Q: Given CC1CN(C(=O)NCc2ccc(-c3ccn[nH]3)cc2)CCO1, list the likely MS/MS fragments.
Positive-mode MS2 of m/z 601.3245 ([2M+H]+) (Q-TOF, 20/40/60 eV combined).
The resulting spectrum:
masses: [102.092, 128.070, 145.076, 157.077, 200.082, 301.166]
heights: [22, 10, 25, 36, 5, 100]
CCS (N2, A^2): 251.9
